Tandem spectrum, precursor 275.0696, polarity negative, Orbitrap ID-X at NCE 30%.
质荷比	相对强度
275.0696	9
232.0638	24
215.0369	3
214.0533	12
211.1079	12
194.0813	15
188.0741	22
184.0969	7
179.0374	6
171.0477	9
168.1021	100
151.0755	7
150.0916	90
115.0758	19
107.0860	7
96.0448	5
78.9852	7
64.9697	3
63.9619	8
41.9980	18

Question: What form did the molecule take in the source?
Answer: [M-H]-
Question: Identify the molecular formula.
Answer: C10H16N2O5S
Question: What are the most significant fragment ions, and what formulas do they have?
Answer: 232.0638 C9H14NO4S-; 214.0533 C9H12NO3S-; 194.0813 C10H12NO3-; 188.0741 C8H14NO2S-; 168.1021 C9H14NO2-; 150.0916 C9H12NO-; 115.0758 C6H11O2-; 41.9980 CNO-
Question: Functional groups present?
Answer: carboxylic acid; sulfone; urea
Question: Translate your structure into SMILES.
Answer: O=C(O)CCCCC1C2NC(=O)NC2CS1(=O)=O
Question: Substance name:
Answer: Biotin sulfone
